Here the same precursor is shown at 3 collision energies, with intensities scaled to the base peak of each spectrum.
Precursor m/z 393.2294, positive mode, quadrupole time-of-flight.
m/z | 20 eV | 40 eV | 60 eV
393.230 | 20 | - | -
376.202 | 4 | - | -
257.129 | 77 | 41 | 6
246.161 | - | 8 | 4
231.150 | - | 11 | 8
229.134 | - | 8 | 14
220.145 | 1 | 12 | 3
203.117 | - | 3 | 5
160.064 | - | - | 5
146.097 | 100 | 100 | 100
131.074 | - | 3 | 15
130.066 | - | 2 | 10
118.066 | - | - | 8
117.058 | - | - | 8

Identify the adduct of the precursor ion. [M+H]+
List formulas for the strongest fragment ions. 257.129 C15H17N2O2+; 231.150 C14H19N2O+; 229.134 C14H17N2O+; 220.145 C12H18N3O+; 146.097 C10H12N+; 131.074 C9H9N+; 130.066 C9H8N+
Predicted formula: C23H28N4O2
Compound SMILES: c12ccccc1N(C(C)C(=O)Nc1ccc(N3CCCCC3)cc1C(N)=O)CC2
